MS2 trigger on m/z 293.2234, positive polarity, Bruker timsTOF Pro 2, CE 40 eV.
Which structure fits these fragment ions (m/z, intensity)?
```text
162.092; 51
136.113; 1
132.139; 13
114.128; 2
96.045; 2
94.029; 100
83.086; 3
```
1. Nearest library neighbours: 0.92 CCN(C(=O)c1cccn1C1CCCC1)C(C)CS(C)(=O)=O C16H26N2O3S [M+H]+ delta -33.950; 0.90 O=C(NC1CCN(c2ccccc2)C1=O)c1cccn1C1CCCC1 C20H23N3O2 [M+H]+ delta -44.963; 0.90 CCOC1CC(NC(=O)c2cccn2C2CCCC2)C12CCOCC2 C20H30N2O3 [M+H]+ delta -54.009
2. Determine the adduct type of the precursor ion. [M+H]+
3. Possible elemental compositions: C15H33O3P (-2.1 ppm), C17H28N2O2 (+3.6 ppm), C12H29ClN6 (+6.5 ppm), C14H32N2O2S (-8.0 ppm), C12H26F2N6 (-8.8 ppm); 9 CHNOPSFCl formulas within 10 ppm
4. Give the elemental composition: C17H28N2O2
5. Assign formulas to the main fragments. 162.092 C10H12NO+; 132.139 C7H18NO+; 94.029 C5H4NO+
6. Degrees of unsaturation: 5
7. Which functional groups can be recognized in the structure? amide, alcohol
8. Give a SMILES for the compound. CC(C)CC(CO)N(C)C(=O)c1cccn1C1CCCC1
9. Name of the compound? 1-cyclopentyl-N-(1-hydroxy-4-methylpentan-2-yl)-N-methyl-1H-pyrrole-2-carboxamide
